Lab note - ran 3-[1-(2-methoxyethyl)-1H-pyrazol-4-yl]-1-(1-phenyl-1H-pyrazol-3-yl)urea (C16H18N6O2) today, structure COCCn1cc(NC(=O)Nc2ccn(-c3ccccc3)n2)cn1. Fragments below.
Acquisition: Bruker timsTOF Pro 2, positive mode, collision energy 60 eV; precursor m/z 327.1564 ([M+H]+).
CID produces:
77.039 89
81.045 93
91.055 82
106.065 73
116.050 100
117.057 73
136.051 99
143.060 94
CCS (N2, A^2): 184.0
